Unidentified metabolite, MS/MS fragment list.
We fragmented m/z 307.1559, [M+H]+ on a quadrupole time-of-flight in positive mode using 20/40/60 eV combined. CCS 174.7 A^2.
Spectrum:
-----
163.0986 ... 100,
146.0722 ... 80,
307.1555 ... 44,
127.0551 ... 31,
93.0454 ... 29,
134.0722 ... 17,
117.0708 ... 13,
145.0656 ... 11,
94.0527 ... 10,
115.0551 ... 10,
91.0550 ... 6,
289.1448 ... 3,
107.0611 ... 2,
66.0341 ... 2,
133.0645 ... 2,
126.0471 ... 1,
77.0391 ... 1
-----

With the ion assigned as [M+H]+, the free molecule has mass 307.1559 - 1.0073 = 306.1486.
Note: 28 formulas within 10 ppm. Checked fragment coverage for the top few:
C18H18N4O +1.8 ppm, 96%
C15H19FN4O2 -1.9 ppm, 96%
C8H16F2N10O +3.1 ppm, 74%
C11H15FN10 +6.9 ppm, 96%
C15H22N4OS -9.2 ppm, 96%
The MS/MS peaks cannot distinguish C18H18N4O from C11H15FN10. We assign C18H18N4O (+1.8 ppm error, RDBE 12).
My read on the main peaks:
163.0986 C8H11N4+, loss of C10H8O
146.0722 C8H8N3+, loss of C10H11NO
145.0656 C10H9O+, loss of C8H10N4
134.0722 C7H8N3+, loss of C11H11NO
127.0551 C10H7+, loss of C8H12N4O
117.0708 C9H9+, loss of C9H10N4O
115.0551 C9H7+, loss of C9H12N4O
Fragment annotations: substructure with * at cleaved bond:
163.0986 *NCCc1nnc2ccccn12
146.0722 *CCc1nnc2ccccn12
145.0656 *C(=O)C1CC1c1ccccc1
134.0722 *Cc1nnc2ccccn12
Note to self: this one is c1(C2CC2C(=O)NCCc2nnc3ccccn23)ccccc1, C18H18N4O.
